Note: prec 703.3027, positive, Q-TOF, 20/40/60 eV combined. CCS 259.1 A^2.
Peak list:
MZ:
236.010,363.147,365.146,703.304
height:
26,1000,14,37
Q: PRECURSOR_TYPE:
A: [2M+Na]+
Q: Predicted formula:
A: C15H24N4O3S
Q: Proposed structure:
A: CNS(=O)(=O)c1ccc(NC(=O)N2CC(C)(C)C2C(C)C)nc1
